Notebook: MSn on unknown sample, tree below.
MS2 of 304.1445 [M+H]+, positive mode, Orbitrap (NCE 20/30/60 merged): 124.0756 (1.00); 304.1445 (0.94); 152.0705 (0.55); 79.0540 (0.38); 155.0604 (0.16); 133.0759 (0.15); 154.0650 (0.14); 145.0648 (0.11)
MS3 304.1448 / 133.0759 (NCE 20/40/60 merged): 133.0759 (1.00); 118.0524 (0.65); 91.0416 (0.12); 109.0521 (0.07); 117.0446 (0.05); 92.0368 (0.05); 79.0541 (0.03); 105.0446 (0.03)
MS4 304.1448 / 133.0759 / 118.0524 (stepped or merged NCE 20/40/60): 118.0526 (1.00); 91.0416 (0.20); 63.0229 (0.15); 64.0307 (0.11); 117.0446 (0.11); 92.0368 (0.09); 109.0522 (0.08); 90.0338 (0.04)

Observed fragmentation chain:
C19H18N3O+, minus C11H9NO gives C8H9N2+, minus CH3 gives C7H6N2+
Which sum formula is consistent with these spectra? C19H17N3O
Write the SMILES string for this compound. CCc1ccc(C(=O)NN=Cc2ccc3ccccc3c2)nc1
